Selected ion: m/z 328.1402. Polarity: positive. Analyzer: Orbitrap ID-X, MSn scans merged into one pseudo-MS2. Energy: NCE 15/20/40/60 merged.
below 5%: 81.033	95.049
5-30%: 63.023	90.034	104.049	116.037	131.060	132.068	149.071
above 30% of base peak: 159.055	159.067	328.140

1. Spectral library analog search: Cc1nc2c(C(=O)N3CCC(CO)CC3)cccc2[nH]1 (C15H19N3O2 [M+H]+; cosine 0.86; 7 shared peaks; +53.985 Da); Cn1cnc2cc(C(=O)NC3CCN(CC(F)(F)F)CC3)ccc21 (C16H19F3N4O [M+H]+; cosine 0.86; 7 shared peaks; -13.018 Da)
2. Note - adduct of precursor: [M+H]+
3. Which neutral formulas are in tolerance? C16H17N5O3 (-0.7 ppm), C13H21ClF3N3O (+1.2 ppm), C11H26ClN5S2 (+3.4 ppm); 21 CHNOPSFCl formulas within 5 ppm
4. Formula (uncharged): C16H17N5O3
5. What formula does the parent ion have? C16H18N5O3+
6. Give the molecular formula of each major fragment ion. 159.055 C9H7N2O+; 132.068 C8H8N2+; 131.060 C8H7N2+; 116.037 C7H4N2+; 90.034 C6H4N+
7. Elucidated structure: CN1C(=O)NC2(CCN(C(=O)c3ccc4c(c3)ncn4C)C2)C1=O
